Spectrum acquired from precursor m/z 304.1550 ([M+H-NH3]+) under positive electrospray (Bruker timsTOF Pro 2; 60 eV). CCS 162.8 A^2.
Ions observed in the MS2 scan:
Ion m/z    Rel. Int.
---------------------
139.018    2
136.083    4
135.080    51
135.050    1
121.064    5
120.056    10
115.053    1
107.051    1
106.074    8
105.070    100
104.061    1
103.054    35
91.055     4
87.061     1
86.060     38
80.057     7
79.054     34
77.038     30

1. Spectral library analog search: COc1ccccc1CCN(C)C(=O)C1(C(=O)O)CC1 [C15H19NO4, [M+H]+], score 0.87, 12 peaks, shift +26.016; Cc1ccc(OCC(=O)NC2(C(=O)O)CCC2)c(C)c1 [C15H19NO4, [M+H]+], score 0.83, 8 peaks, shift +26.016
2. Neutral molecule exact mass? 320.1736
3. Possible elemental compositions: C14H25FN2O5 (-1.5 ppm), C17H24N2O4 (+2.1 ppm), C17H25ClN4 (-7.8 ppm); 27 CHNOPSFCl formulas within 10 ppm
4. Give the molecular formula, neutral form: C17H24N2O4
5. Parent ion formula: C17H22NO4+
6. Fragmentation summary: 135.080 C9H11O+, 105.070 C8H9+, 103.054 C8H7+, 86.060 C4H8NO+, 79.054 C6H7+
7. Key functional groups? amide, methoxy, benzene ring, morpholine
8. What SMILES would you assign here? COc1ccccc1C(C)CC(=O)N1CCOCC1CC(N)=O
